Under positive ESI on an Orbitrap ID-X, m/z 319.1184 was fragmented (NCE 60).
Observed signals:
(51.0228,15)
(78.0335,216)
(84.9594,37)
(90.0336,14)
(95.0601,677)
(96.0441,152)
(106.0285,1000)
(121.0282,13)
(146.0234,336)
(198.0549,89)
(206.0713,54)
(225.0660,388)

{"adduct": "[M+H]+", "formula": "C18H14N4O2", "smiles": "O=C(Nc1ccccc1C(=O)Nc1ccccn1)c1cccnc1", "name": "N-{2-[(2-pyridinylamino)carbonyl]phenyl}nicotinamide"}
